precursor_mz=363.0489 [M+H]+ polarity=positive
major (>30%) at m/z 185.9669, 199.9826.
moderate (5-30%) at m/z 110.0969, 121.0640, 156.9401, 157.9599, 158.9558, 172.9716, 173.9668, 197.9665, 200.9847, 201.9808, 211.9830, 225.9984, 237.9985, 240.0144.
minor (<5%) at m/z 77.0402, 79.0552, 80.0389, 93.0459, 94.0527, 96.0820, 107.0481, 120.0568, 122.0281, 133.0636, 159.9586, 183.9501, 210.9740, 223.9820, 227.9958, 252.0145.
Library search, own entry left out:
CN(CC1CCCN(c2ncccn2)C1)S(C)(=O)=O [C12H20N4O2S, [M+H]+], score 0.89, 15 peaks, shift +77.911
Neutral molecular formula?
C12H19BrN4O2S
Formula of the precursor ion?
C12H20BrN4O2S+
Product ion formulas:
237.9985 C9H9BrN3+, 225.9984 C8H9BrN3+, 211.9830 C7H7BrN3+, 199.9826 C6H7BrN3+, 185.9669 C5H5BrN3+, 173.9668 C4H5BrN3+, 158.9558 C4H4BrN2+, 110.0969 C7H12N+
Can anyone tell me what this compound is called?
N-{[1-(5-bromopyrimidin-2-yl)piperidin-3-yl]methyl}-N-methylmethanesulfonamide
Best-matching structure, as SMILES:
CN(CC1CCCN(c2ncc(Br)cn2)C1)S(C)(=O)=O
Which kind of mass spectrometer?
Bruker timsTOF Pro 2
Collision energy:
60 eV
CCS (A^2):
168.3
